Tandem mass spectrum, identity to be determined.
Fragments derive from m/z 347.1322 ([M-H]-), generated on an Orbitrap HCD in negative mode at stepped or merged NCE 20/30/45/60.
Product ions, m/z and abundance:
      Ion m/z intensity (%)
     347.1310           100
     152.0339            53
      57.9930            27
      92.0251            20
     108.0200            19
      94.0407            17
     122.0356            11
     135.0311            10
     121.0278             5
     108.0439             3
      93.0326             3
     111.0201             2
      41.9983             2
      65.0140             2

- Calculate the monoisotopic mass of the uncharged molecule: 348.1398
- Precursor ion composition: C17H17F2N4O2-
- Interpreted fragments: 152.0339 C5H4N4O2-; 92.0251 C4H2N3-; 57.9930 CNO2-
- Interpret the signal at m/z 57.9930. CNO2-
- If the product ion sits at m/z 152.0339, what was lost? C12H13F2
- What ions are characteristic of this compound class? 41.9983 = cyanate
- Elemental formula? C17H18F2N4O2
- From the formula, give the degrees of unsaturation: 10
- Structural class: Organoheterocyclic compounds > Diazines > Pyrimidines and pyrimidine derivatives
- What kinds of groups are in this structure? amide; aniline nitrogen; benzene ring; pyrimidine
- SMILES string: O=C(NO)c1cnc(NC2(c3ccccc3)CCC(F)(F)CC2)nc1
